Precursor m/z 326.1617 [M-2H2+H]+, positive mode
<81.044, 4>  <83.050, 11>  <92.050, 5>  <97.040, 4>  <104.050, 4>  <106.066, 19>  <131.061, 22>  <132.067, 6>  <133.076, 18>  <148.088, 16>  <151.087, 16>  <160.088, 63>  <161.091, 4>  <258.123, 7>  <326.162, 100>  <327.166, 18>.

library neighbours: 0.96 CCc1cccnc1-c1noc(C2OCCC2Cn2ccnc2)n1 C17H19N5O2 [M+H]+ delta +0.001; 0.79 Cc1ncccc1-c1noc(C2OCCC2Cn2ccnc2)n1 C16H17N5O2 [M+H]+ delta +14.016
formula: C17H23N5O2
fragments: 160.088 C9H10N3+, 151.087 C8H11N2O+, 148.088 C8H10N3+, 133.076 C8H9N2+, 131.061 C8H7N2+, 106.066 C7H8N+, 97.040 C4H5N2O+, 92.050 C6H6N+
smiles: CC(C)c1n[nH]c(C2CN(C(=O)Cc3ccon3)CC2C2CC2)n1
instrument: Bruker timsTOF Pro 2
collision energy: 20/40/60 eV combined
ccs: 170.8
